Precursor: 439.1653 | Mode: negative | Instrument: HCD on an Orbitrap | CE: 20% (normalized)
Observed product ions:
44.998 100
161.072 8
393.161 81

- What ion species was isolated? [M+HCOO]-
- Write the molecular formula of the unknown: C18H26N4O4S
- The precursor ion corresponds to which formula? C19H27N4O6S-
- Compound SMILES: C1(C(=O)NCCn2nc(C)c(-c3ccco3)c2C)CCN(S(C)(=O)=O)CC1
